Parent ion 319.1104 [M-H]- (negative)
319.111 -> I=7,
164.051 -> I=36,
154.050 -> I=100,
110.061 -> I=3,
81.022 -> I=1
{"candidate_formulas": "C16H17FN2O4 (+1.4 ppm), C11H20F4N2O2S (-1.5 ppm), C13H18F2N2O5 (-2.2 ppm), C9H22FN2O7P (+8.8 ppm); 58 CHNOPSFCl formulas within 10 ppm", "formula": "C16H17FN2O4", "precursor_ion": "C16H16FN2O4-", "groups": "carboxylic acid, amide, lactam, benzene ring, aryl fluoride", "smiles": "O=C(CCN1C(=O)CCc2cc(F)ccc21)NC1(C(=O)O)CC1", "instrument": "Bruker timsTOF Pro 2", "collision_energy": "20 eV", "ccs": "168.3"}
